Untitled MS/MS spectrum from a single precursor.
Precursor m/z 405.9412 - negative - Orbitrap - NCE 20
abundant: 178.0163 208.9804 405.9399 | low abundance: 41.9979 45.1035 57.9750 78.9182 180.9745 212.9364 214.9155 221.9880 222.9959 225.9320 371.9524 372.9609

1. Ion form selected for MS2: [M-H]-
2. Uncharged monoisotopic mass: 406.9495
3. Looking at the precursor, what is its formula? C16H10BrClN3OS-
4. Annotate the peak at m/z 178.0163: C8H5ClN3-
5. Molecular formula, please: C16H11BrClN3OS
6. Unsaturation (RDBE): 12
7. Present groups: ketone, thioether, benzene ring, aryl chloride, aryl bromide
8. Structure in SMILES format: O=C(CSc1n[nH]c(-c2ccccc2Cl)n1)c1ccc(Br)cc1
9. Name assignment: 1-(4-bromophenyl)-2-{[3-(2-chlorophenyl)-1H-1,2,4-triazol-5-yl]sulfanyl}ethanone
